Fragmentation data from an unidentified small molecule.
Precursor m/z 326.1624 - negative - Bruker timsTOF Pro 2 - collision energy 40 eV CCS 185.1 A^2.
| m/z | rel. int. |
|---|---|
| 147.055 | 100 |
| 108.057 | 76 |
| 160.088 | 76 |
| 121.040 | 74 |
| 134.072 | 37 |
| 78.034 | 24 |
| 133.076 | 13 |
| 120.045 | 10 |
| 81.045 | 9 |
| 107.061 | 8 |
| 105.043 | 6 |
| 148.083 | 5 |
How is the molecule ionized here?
[M-H]-
Monoisotopic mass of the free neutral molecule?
327.1695
Which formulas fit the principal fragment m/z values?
160.088 C9H10N3-, 147.055 C8H7N2O-, 108.057 C5H6N3-
Which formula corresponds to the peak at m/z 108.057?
C5H6N3-
Give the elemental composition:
C17H21N5O2
Functional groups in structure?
amide; methoxy; aniline nitrogen; pyridine; pyrrolidine; pyrimidine
Annotated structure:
COC1CC(CNC(=O)c2cccnc2)N(c2cc(C)ncn2)C1
Name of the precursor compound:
N-{[(2S,4S)-4-methoxy-1-(6-methylpyrimidin-4-yl)pyrrolidin-2-yl]methyl}pyridine-3-carboxamide
